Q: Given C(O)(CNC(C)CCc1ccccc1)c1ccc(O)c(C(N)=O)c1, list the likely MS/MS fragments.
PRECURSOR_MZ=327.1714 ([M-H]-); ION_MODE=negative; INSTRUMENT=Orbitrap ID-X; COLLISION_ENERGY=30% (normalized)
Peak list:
41.9980	10
132.0447	7
149.0473	3
176.0581	19
266.1539	6
291.1490	15
309.1595	100
327.1702	26
